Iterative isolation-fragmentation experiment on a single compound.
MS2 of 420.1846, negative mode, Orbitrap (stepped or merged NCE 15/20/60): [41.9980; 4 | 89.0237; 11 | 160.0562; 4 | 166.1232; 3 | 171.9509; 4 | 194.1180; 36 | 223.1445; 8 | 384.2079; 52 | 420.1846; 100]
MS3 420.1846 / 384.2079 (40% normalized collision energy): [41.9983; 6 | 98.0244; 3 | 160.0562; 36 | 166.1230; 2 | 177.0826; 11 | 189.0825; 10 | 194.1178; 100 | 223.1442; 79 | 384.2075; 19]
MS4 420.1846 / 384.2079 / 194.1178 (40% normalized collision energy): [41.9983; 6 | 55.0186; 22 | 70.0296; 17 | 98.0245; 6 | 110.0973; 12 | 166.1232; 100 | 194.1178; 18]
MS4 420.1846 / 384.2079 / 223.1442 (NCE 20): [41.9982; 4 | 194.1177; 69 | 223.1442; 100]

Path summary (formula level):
C22H28ClFN3O2-, minus ClH gives C22H27FN3O2-, minus C11H11FN2 gives C11H16NO2-
C22H28ClFN3O2-, minus ClH gives C22H27FN3O2-, minus C10H8FN gives C12H19N2O2-
Which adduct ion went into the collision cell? [M+Cl]-. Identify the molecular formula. C22H28FN3O2. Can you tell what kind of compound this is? Indoles and derivatives / Indoles. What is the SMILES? O=C(NC1CCCCCC1)C1CC(=O)N(CCc2c[nH]c3ccc(F)cc23)C1.
